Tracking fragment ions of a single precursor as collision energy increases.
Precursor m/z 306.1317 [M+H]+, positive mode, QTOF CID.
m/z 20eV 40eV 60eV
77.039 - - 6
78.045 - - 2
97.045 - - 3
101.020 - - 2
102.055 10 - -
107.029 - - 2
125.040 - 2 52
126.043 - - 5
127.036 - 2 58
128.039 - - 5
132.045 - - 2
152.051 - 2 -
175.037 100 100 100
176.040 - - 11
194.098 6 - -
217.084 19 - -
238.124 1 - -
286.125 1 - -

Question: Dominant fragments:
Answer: 217.084 C11H12F3O+; 175.037 C8H6F3O+; 127.036 C7H5F2+; 102.055 C4H8NO2+
Question: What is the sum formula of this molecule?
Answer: C14H18F3NO3
Question: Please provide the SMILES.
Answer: COCC(=O)NCc1ccc(OC(C)C)cc1C(F)(F)F
